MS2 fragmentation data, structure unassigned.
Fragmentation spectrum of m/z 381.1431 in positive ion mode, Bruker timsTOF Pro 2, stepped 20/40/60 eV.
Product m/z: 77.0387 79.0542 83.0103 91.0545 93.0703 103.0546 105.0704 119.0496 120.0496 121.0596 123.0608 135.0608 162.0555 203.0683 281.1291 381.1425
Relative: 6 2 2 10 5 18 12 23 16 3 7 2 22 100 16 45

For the [M+H]+ case the neutral comes to 381.1431 - 1.0073 = 380.1358 Da.
Elemental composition C19H19F3N2O3 (+2.8 ppm, RDBE 10), picked from 127 formulas within 10 ppm.
Reading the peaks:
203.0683 C10H10F3O+, loss of C9H10N2O2
162.0555 C9H8NO2+, loss of C10H12F3NO
119.0496 C8H7O+, loss of C11H13F3N2O2
105.0704 C8H9+, loss of C11H11F3N2O3
103.0546 C8H7+, loss of C11H13F3N2O3
Fragmentation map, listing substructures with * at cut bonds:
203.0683 *Cc1ccc(COCC(F)(F)F)cc1
162.0555 *C(=O)c1ccc(NC(C)=O)cc1
105.0704 *Cc1ccc(C*)cc1
103.0546 *Cc1ccc(C*)cc1
Compound: CC(=O)Nc1ccc(C(=O)NCc2ccc(COCC(F)(F)F)cc2)cc1; Formula: C19H19F3N2O3
